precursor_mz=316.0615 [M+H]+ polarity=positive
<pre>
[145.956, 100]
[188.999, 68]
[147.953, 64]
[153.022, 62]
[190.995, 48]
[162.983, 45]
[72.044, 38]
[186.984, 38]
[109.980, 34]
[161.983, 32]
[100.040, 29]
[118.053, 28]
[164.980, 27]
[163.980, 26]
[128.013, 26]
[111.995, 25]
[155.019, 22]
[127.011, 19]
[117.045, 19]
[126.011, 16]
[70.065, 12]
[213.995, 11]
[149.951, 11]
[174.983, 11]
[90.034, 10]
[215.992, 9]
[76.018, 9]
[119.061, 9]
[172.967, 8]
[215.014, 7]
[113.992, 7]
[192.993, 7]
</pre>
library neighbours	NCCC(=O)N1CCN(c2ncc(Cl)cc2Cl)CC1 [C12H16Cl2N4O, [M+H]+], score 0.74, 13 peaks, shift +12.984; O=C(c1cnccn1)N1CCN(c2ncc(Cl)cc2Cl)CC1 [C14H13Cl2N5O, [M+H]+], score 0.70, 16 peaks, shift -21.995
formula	C13H15Cl2N3O2
fragments	188.999 C7H7Cl2N2+, 162.983 C5H5Cl2N2+, 153.022 C7H6ClN2+, 145.956 C5H2Cl2N+, 72.044 C3H6NO+
smiles	O=C1OCCC1N1CCN(c2ncc(Cl)cc2Cl)CC1
instrument	Bruker timsTOF Pro 2
collision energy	60 eV
ccs	164.4
